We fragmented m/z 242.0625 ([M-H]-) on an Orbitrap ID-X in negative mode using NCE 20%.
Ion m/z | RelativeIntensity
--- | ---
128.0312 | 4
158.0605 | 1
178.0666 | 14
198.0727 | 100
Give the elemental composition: C11H11F2NO3. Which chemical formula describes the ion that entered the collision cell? C11H10F2NO3-. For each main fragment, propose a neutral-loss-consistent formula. 198.0727 C10H10F2NO-; 178.0666 C10H9FNO-; 128.0312 C6H4F2N-. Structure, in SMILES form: C(C)(C)C(=O)Nc1cc(C(=O)O)c(F)cc1F.
